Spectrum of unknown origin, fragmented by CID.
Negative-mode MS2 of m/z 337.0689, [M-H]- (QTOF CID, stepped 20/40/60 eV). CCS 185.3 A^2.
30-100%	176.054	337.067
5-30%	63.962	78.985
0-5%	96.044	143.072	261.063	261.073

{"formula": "C15H18N2O3S2", "smiles": "c1(C)sc(-n2cccc2)c(C(=O)NC2CCS(=O)(=O)C2)c1C"}
